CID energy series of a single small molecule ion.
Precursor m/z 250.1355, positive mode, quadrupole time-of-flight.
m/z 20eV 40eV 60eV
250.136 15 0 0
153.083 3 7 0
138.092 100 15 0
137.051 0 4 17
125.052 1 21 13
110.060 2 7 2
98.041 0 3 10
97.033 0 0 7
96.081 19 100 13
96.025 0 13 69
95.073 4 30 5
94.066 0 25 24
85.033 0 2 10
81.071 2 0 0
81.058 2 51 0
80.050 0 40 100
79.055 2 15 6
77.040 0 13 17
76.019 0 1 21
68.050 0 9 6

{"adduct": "[M+H]+", "formula": "C13H16FN3O", "smiles": "Cc1noc(C)c1C(C)CNc1ccc(F)cn1"}
